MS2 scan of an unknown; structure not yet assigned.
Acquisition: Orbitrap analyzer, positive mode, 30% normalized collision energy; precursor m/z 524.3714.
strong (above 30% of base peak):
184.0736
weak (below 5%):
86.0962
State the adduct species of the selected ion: [M]+
So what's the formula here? C26H55NO7P+
Assigned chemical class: Lipids and lipid-like molecules > Glycerophospholipids > Glycerophosphocholines
Identify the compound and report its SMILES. C(C[N+](C)(C)C)OP(=O)(O)OCC(COCCCCCCCCCCCCCCCC)OC(C)=O
Compound: Platelet activating factor
